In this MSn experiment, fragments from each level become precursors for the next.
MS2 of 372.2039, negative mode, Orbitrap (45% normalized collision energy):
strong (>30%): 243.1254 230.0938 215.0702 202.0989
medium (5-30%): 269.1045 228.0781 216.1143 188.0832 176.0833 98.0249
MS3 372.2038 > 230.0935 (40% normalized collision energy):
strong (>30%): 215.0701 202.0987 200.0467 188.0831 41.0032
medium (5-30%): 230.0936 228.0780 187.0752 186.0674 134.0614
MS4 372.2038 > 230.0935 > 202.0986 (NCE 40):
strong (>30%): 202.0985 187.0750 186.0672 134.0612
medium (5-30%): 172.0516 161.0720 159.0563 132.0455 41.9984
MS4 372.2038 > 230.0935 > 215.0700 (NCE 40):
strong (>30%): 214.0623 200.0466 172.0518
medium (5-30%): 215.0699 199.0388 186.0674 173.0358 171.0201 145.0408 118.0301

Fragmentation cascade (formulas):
C19H26N5O3- -(C7H14N2O)-> C12H12N3O2- -(CO)-> C11H12N3O-
C19H26N5O3- -(C7H14N2O)-> C12H12N3O2- -(CH3)-> C11H9N3O2-
adduct	[M-H]-
formula	C19H27N5O3
smiles	Cc1nn(C)c2[nH]c(=O)c(CCC(=O)NCC(=O)N3CCCCC3)c(C)c12
